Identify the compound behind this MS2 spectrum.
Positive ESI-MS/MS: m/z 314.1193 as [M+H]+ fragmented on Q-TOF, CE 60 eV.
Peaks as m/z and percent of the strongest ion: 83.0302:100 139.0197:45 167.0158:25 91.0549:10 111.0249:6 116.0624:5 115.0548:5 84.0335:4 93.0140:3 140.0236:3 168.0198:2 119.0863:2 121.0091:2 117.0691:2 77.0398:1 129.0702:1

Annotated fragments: 167.0158 C8H4FO3+; 139.0197 C7H4FO2+; 116.0624 C9H8+; 111.0249 C6H4FO+
What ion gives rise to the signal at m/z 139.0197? C7H4FO2+
Formula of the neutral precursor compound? C18H16FNO3
RDBE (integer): 11
Substructure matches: carboxylic acid, amide, benzene ring, aryl fluoride
Which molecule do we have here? 3-fluoro-5-(7-methyl-1,2,3,4-tetrahydroisoquinoline-2-carbonyl)benzoic acid
Propose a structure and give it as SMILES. Cc1ccc2c(c1)CN(C(=O)c1cc(F)cc(C(=O)O)c1)CC2
